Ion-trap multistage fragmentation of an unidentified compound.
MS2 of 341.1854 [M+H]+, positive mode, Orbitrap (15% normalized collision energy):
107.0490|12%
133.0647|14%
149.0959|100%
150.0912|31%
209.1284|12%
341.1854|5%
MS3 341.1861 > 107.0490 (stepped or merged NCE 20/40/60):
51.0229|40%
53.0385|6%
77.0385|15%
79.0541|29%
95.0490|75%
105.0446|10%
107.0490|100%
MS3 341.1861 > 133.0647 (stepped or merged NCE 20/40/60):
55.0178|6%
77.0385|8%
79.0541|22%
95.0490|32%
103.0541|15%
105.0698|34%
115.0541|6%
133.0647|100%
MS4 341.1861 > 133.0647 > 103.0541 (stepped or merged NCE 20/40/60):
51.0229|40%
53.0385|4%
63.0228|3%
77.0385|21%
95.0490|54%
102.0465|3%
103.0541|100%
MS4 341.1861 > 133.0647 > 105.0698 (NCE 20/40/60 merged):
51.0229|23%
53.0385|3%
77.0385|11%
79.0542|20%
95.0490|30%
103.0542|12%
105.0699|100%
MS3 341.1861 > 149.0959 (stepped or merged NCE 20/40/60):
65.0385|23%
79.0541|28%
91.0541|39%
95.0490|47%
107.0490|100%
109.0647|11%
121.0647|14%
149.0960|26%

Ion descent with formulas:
C20H25N2O3+ -(C13H18N2O2)-> C7H7O+
C20H25N2O3+ -(C11H16N2O2)-> C9H9O+ -(CH2O)-> C8H7+
C20H25N2O3+ -(C11H16N2O2)-> C9H9O+ -(CO)-> C8H9+
C20H25N2O3+ -(C10H12N2O2)-> C10H13O+
Question: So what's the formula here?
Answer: C20H24N2O3
Question: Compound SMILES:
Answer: CC(C)Oc1ccccc1CNC(=O)NC1c2ccccc2CC1O
